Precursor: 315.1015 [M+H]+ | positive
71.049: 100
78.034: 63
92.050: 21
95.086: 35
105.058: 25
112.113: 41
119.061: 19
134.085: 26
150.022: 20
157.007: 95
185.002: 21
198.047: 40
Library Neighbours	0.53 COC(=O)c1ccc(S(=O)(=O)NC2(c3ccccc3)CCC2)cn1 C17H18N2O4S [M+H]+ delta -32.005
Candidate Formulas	C13H18N2O5S (+1.8 ppm), C12H20ClFO6 (+3.1 ppm), C11H20FO7P (+3.7 ppm); 62 CHNOPSFCl formulas within 10 ppm
Formula	C13H18N2O5S
Fragments	198.047 C8H10N2O2S+; 185.002 C6H5N2O3S+; 157.007 C5H5N2O2S+; 112.113 C7H14N+; 95.086 C7H11+; 92.050 C6H6N+; 78.034 C5H4N+; 71.049 C4H7O+
Smiles	CCC(NS(=O)(=O)c1ccc(C(=O)O)nc1)C1CCCO1
Name	5-{[1-(oxolan-2-yl)propyl]sulfamoyl}pyridine-2-carboxylic acid
Instrument	Bruker timsTOF Pro 2
Collision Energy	40 eV
Ccs	168.3
